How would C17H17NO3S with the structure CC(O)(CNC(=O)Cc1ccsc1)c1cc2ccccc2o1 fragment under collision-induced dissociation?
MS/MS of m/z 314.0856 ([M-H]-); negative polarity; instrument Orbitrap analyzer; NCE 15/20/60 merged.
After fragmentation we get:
- strong, above 30% of base peak: 196.043 [C9H10NO2S-]
- medium, 5-30%: 70.029 [C3H4NO-], 98.024 [C4H4NO2-], 117.034 [C8H5O-]
- weak, below 5%: 41.998 [CNO-], 122.990 [C6H3OS-]
